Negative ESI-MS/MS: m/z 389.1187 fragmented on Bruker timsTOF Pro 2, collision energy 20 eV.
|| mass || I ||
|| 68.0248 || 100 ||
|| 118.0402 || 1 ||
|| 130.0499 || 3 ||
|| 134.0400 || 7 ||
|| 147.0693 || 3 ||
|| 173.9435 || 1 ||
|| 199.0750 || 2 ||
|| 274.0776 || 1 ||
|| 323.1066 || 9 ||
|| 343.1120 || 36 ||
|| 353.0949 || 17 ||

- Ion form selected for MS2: [M+HCOO]-
- Give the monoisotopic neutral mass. 344.1197
- What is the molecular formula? C16H14F2N6O
- Top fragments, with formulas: 343.1120 C16H13F2N6O-, 323.1066 C16H12FN6O-, 134.0400 C8H5FN-, 68.0248 C2H2N3-
- Proposed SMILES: O=C(NCc1cc(F)ccc1F)NCc1cccnc1-n1cncn1
